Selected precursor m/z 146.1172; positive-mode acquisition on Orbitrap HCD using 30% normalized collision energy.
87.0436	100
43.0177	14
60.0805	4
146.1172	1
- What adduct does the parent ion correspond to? [M]+
- Give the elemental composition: C7H16NO2+
- What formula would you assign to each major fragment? 87.0436 C4H7O2+, 60.0805 C3H10N+, 43.0177 C2H3O+
- Detected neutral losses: C3H9N (trimethylamine) to 87.0436
- Predicted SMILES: CC(=O)OCC[N+](C)(C)C
- Compound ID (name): acetylcholine
